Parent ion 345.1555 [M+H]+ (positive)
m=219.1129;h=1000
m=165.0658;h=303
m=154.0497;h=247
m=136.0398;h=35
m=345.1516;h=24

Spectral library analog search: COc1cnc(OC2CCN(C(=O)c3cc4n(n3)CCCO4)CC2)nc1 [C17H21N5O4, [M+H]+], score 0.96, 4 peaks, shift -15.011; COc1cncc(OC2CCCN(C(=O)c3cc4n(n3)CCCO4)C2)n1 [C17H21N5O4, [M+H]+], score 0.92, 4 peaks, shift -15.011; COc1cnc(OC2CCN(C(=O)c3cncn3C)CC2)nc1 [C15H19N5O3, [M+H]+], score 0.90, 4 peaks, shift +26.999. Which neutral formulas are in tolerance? C17H20N4O4 (-0.7 ppm), C14H29FO4S2 (-2.6 ppm), C12H29ClN4OS2 (+3.2 ppm), C11H26Cl2N6O2 (-3.5 ppm), C11H29N4O2PS2 (+3.7 ppm); 32 CHNOPSFCl formulas within 5 ppm. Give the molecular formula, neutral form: C17H20N4O4. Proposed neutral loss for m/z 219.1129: C5H6N2O2. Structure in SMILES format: COc1nccnc1OC1CCCN(C(=O)c2cccn(C)c2=O)C1. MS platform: Orbitrap ID-X. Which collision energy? NCE 20.
